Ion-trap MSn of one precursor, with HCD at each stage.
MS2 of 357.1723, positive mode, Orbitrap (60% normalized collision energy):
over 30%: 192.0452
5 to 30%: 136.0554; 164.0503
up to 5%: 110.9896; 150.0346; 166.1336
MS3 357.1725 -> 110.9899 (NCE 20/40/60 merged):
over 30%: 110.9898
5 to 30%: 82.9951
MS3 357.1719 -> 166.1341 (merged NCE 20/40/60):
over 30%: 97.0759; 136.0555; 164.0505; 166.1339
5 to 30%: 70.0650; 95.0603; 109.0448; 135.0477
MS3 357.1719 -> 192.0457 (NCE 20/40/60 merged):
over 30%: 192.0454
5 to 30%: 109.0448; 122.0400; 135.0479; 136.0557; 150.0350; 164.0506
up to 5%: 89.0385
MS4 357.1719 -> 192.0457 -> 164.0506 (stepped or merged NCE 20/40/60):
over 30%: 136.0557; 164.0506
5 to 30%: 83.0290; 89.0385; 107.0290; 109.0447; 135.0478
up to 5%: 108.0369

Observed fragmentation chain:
C19H22FN4O2+ -(C10H6FNO2)-> C9H16N3+
C19H22FN4O2+ -(C9H15N3)-> C10H7FNO2+ -(CO)-> C9H7FNO+
Q: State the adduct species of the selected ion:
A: [M+H]+
Q: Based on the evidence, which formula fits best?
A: C19H21FN4O2
Q: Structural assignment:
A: Cn1nccc1C1CCCN(C(=O)c2cc3c(cc2F)NC(=O)CC3)C1
